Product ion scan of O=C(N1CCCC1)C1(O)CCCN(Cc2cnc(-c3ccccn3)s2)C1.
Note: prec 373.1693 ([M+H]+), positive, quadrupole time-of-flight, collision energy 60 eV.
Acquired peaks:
- 70.9956 | 15
- 78.0346 | 2 "C5H4N+"
- 105.0453 | 23 "C6H5N2+"
- 131.0608 | 16 "C8H7N2+"
- 175.0330 | 100 "C9H7N2S+"
Collision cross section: 192.5
